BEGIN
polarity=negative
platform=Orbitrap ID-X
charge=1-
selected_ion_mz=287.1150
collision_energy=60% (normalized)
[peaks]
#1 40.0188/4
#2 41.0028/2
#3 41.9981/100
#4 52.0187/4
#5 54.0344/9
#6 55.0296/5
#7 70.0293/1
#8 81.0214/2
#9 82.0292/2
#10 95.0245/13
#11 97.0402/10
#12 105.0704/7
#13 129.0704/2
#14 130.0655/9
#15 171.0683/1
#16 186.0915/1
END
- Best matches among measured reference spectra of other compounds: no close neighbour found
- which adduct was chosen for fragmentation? [M-H]-
- Neutral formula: C14H16N4O3
- Compute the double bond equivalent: 9
- Key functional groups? carboxylic acid; amide; benzene ring
- Propose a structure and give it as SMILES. Cc1cccc(C)c1CNC(=O)c1cn(CC(=O)O)nn1
